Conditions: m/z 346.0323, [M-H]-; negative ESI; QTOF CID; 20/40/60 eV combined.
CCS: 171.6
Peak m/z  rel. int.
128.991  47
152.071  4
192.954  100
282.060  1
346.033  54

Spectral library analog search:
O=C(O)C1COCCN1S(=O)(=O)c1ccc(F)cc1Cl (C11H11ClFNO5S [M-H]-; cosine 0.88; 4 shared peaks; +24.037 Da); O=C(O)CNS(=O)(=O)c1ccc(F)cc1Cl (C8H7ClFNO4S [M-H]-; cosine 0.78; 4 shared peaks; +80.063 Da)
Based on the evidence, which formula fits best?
C14H15ClFNO4S
For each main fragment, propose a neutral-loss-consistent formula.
192.954 C6H3ClFO2S-, 152.071 C8H10NO2-, 128.991 C6H3ClF-
2D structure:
O=C(O)C1C2CCCC2CN1S(=O)(=O)c1ccc(F)cc1Cl
Name:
2-(2-chloro-4-fluorobenzenesulfonyl)-octahydrocyclopenta[c]pyrrole-1-carboxylic acid
